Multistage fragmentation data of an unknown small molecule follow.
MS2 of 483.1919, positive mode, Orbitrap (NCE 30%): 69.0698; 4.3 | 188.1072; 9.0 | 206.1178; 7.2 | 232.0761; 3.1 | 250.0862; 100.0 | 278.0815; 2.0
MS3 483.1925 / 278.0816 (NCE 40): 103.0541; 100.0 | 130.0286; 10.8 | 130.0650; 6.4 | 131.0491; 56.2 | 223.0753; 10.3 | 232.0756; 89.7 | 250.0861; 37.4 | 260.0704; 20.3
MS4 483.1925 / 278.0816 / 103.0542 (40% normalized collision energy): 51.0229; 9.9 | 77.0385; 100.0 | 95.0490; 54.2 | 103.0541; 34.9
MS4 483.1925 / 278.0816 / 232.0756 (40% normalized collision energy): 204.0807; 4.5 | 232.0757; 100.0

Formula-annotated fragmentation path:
C29H27N2O5+, minus C12H15NO2 gives C17H12NO3+, minus C9H5NO3 gives C8H7+
C29H27N2O5+, minus C12H15NO2 gives C17H12NO3+, minus CH2O2 gives C16H10NO+
{"adduct": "[M+H]+", "formula": "C29H26N2O5", "smiles": "CC1(C)CN(c2ccccc2)C(=O)C1OC(=O)C(Cc1ccccc1)N1C(=O)c2ccccc2C1=O", "name": "4,4-dimethyl-2-oxo-1-phenyl-3-pyrrolidinyl 2-(1,3-dioxo-1,3-dihydro-2H-isoindol-2-yl)-3-phenylpropanoate"}
